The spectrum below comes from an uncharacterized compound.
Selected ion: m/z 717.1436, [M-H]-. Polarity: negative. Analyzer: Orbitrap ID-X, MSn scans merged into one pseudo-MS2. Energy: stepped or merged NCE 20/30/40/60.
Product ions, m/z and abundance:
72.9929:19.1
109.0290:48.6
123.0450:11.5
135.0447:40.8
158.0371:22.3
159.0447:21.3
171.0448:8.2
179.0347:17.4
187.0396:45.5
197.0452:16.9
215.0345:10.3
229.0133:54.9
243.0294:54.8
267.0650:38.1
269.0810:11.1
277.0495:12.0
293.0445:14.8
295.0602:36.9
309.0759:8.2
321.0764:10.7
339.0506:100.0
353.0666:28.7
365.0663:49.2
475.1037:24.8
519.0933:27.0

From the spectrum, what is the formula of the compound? C36H30O16
Notes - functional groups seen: carboxylic acid, ester, phenol, benzene ring
Annotation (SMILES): O=C(OC(Cc1ccc(O)c(O)c1)C(=O)O)C1=Cc2cc(O)c(O)cc2C(c2ccc(O)c(O)c2)C1C(=O)OC(Cc1ccc(O)c(O)c1)C(=O)O
What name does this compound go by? Rabdosiin
Family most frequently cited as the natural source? Boraginaceae
